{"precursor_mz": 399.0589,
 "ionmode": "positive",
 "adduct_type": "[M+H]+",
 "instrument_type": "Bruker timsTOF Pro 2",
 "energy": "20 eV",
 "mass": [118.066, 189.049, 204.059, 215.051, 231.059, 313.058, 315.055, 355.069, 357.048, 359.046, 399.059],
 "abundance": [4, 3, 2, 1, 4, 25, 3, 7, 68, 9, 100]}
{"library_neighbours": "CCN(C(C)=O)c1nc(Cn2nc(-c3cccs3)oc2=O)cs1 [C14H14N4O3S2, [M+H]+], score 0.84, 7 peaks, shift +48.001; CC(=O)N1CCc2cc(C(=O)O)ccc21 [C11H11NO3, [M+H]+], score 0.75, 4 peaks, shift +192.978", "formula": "C18H14N4O3S2", "fragments": "357.048 C16H13N4O2S2+, 355.069 C17H15N4OS2+, 313.058 C15H13N4S2+, 231.059 C12H11N2OS+, 118.066 C8H8N+", "neutral_losses": "C2H2O (ketene) to 357.048", "smiles": "CC(=O)N(c1ccccc1)c1nc(Cn2nc(-c3cccs3)oc2=O)cs1"}
